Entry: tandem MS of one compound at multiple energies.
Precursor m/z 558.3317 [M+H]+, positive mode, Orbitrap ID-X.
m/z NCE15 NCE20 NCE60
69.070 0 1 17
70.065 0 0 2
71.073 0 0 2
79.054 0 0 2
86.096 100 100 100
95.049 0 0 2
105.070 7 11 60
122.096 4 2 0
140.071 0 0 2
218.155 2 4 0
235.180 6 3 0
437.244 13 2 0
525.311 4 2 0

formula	C34H43N3O4
class	Amino acids, peptides, and analogues
smiles	Cc1cc(CCCC(CC(=O)NO)C(=O)NC(C(=O)NC(C)c2ccccc2)C(C)(C)C)ccc1-c1ccccc1
